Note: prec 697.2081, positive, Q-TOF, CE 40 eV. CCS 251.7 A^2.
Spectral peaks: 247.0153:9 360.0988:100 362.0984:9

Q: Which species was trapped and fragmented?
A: [2M+Na]+
Q: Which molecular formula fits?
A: C15H19N3O4S
Q: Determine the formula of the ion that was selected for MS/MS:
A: C30H38N6NaO8S2+
